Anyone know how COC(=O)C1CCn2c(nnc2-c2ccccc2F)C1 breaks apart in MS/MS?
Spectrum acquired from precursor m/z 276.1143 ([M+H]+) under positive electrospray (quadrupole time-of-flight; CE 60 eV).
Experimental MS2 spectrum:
78.034; 0.20
95.060; 0.07
102.034; 0.42
122.040; 1.00
130.040; 0.08
177.071; 0.22
214.078; 0.11
216.094; 0.31
